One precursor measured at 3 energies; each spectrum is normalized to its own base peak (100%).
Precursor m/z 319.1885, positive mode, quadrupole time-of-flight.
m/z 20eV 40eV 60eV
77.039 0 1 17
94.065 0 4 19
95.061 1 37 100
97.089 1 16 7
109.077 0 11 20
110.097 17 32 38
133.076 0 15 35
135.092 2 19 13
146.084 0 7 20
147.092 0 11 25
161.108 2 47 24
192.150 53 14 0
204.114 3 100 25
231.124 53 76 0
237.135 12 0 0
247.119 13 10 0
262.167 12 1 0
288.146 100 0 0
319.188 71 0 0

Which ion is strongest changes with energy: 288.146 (C14H18N5O2+) at the low end, 95.061 (C5H7N2+) at the high end.
Adduct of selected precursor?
[M+H]+
Exercise: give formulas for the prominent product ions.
288.146 C14H18N5O2+, 262.167 C13H20N5O+, 247.119 C12H15N4O2+, 237.135 C11H17N4O2+, 204.114 C11H14N3O+, 192.150 C11H18N3+, 161.108 C10H13N2+, 147.092 C9H11N2+
Which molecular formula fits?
C15H22N6O2
Putative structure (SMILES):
N(CC1CCCN(C)C1c1ccnn1C)C(=O)c1nonc1C
